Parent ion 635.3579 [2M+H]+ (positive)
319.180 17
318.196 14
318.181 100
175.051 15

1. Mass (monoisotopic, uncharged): 317.1739
2. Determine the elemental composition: C17H23N3O3
3. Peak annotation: 318.181 C17H24N3O3+, 175.051 C9H7N2O2+
4. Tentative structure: Cn1c(=O)[nH]c2ccc(C(=O)N3CCC(OCC(C)C)C3)cc21
5. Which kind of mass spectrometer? Bruker timsTOF Pro 2
6. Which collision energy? 20 eV
7. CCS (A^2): 223.2
